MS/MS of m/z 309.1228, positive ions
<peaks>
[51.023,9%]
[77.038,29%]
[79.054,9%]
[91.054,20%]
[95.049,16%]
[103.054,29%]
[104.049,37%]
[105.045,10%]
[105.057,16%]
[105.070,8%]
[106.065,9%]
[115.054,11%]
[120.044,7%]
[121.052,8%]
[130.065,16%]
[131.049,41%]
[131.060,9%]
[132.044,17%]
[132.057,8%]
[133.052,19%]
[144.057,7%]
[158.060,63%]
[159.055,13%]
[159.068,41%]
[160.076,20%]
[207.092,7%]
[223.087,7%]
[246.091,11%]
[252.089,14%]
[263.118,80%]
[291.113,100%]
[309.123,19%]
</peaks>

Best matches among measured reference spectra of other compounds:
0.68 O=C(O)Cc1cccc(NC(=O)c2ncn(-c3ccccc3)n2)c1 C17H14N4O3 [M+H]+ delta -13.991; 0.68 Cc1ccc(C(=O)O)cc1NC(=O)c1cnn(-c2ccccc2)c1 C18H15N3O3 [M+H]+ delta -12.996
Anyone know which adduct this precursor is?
[M+H]+
Formulas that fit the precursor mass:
C13H17ClN6O (+0.9 ppm), C18H16N2O3 (-1.8 ppm), C9H18FN6O3P (-2.2 ppm), C11H16N8OS (-4.1 ppm), C11H21FN4OS2 (+4.7 ppm); 22 CHNOPSFCl formulas within 5 ppm
Top-ranked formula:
C18H16N2O3
Which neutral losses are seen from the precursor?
H2O (water) to 291.113
Fingerprint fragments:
91.054 = benzyl/tropylium; 77.038 = phenyl
Molecular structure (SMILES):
C#CCOc1ccccc1C=NNC(=O)C(O)c1ccccc1
Q: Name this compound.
2-hydroxy-2-phenyl-N'-[2-(2-propynyloxy)benzylidene]acetohydrazide
MS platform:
Orbitrap ID-X, MSn scans merged into one pseudo-MS2
CE:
merged NCE 15/20/40/60
